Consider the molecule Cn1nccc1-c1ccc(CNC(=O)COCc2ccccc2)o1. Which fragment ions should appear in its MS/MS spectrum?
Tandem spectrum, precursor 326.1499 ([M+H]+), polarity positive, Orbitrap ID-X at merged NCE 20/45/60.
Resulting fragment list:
m/z,intensité,attribution
65.038,3,C5H5+
91.054,80,C7H7+
106.065,4,
133.076,5,C8H9N2+
147.055,12,C8H7N2O+
161.071,61,C9H9N2O+
162.079,6,C9H10N2O+
206.075,4,
239.118,3,
251.118,5,
326.150,100,C18H20N3O3+
